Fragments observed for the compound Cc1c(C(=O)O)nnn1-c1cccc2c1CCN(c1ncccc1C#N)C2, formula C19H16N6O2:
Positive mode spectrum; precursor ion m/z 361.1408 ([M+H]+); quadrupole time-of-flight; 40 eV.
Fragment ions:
• 144.0809 (1.00)
• 158.0967 (0.75)
• 143.0733 (0.55)
• 184.0760 (0.50)
• 155.0730 (0.25)
• 170.0967 (0.22)
• 132.0561 (0.19) (C7H6N3+)
• 156.0800 (0.18)
• 154.0656 (0.12)
• 168.0807 (0.12)
• 157.0885 (0.10)
• 129.0697 (0.10)
• 128.0619 (0.08)
• 271.1046 (0.08)
• 272.1098 (0.07)
• 130.0666 (0.06) (C9H8N+)
